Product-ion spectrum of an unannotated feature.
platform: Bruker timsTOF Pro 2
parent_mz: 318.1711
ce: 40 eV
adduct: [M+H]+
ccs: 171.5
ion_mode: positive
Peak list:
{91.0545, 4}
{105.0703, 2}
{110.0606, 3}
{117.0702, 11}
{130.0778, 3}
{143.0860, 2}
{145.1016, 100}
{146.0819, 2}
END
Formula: C18H23NO4
Smiles: CC1(C(=O)N2CCC(O)(C(=O)O)CC2)CCCc2ccccc21
